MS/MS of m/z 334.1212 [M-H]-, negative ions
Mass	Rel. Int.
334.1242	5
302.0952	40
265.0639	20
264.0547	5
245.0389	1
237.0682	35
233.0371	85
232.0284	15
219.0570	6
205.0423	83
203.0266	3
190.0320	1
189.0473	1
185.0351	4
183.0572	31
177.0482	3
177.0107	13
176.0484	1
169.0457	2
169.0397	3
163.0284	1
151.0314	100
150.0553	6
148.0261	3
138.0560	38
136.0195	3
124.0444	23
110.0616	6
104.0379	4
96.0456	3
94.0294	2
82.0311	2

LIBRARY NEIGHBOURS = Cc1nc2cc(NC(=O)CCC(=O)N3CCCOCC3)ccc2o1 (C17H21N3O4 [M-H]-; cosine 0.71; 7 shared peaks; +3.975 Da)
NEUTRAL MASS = 335.1281
FORMULA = C16H18FN3O4
FRAGMENTS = 233.0371 C11H6FN2O3-, 205.0423 C10H6FN2O2-, 151.0314 C7H4FN2O-
NAME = methyl N-[5-(1-cyclopropyl-5-oxopyrrolidine-3-amido)-2-fluorophenyl]carbamate
SMILES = COC(=O)Nc1cc(NC(=O)C2CC(=O)N(C3CC3)C2)ccc1F
INSTRUMENT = Bruker timsTOF Pro 2
COLLISION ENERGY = 40 eV
CCS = 185.7
